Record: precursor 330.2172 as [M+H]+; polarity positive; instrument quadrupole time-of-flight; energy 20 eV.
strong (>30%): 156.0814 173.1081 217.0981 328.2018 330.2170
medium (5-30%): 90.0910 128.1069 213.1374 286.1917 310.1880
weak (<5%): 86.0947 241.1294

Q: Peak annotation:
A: 286.1917 C17H24N3O+, 217.0981 C12H13N2O2+, 213.1374 C14H17N2+, 173.1081 C11H13N2+, 156.0814 C11H10N+, 90.0910 C4H12NO+, 86.0947 C5H12N+
Q: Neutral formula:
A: C19H27N3O2
Q: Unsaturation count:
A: 8
Q: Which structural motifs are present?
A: amide, alcohol, aniline nitrogen, nitrile, benzene ring
Q: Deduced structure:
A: CCC(CO)NC(=O)Cc1ccc(NC2CCCC(C#N)C2)cc1
